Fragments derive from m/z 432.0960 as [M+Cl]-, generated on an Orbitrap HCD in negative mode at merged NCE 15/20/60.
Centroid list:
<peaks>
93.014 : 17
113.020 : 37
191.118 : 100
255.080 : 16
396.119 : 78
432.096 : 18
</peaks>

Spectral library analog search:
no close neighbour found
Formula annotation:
C18H21F2N3O3S
Neutral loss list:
ClH (hydrogen chloride) to 396.119
Structure, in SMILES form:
CC(C)CN1CCn2cc(S(=O)(=O)NCc3ccc(F)cc3F)cc2C1=O
